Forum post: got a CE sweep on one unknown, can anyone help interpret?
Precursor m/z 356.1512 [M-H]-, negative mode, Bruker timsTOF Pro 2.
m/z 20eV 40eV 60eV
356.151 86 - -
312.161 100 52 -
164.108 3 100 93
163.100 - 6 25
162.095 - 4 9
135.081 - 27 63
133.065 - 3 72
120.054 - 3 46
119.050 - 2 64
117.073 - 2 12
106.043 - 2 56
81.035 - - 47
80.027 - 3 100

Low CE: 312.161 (C19H22NO3-) most intense. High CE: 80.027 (C5H4O-) most intense.
FRAGMENTS: 312.161 C19H22NO3-, 164.108 C10H14NO-, 135.081 C9H11O-, 133.065 C9H9O-, 119.050 C8H7O-, 106.043 C7H6O-, 81.035 C5H5O-, 80.027 C5H4O-
FORMULA: C20H23NO5
SMILES: COC(C(=O)N1CCC(Cc2occc2C(=O)O)CC1)c1ccccc1
